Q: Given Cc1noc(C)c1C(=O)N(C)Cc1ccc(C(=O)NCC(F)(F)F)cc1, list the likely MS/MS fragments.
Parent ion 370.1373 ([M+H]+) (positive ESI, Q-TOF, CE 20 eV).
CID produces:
370.1383/19%; 271.1082/100%; 216.0636/19%
CCS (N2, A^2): 191.8
